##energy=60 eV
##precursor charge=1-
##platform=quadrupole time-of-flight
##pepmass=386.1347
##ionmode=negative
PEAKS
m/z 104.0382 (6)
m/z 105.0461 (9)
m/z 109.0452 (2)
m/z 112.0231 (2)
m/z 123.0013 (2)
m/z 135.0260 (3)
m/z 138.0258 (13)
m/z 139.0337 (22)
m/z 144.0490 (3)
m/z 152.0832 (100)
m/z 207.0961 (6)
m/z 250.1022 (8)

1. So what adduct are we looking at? [M-H]-
2. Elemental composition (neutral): C20H22FN3O2S
3. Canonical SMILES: N(C(=O)C1CCCN(C(=O)Cc2ccc(F)cc2)C1)c1nc(C2CC2)cs1
